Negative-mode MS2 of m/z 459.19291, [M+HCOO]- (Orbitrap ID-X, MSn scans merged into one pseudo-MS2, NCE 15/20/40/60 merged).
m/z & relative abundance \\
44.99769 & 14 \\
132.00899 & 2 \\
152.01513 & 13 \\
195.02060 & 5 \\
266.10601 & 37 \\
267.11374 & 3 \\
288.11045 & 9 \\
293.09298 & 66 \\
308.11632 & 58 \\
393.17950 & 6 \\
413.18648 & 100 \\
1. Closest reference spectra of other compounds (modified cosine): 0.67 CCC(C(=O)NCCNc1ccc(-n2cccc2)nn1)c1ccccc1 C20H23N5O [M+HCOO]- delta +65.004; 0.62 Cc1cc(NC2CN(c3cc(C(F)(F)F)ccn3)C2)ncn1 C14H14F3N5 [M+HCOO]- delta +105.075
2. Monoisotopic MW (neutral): 414.1955
3. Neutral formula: C23H27FN2O4
4. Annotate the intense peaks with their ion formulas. 413.18648 C23H26FN2O4-, 308.11632 C18H16N2O3-, 293.09298 C17H13N2O3-, 288.11045 C15H16N2O4-, 267.11374 C16H15N2O2-
5. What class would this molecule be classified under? Benzenoids > Benzene and substituted derivatives > Benzoic acids and derivatives
6. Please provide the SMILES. CC(=O)Nc1c(F)cc(C(=O)NC2CCC(O)CC2)cc1OC(C)c1ccccc1
